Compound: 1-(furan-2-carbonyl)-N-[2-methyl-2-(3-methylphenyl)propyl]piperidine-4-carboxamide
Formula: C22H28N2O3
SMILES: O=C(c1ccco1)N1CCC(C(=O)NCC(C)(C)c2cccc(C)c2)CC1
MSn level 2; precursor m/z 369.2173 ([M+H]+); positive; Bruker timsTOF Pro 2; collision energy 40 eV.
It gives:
# s (30-100%)
95.0130 [C5H3O2+], 105.0700, 178.0865 [C10H12NO2+]
# m (5-30%)
112.0758 [C6H10NO+], 124.0395 [C6H6NO2+], 147.1173 [C11H15+], 206.0815 [C11H12NO3+]
# w (0-5%)
110.0602 [C6H8NO+], 119.0859 [C9H11+]
Collision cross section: 189.7
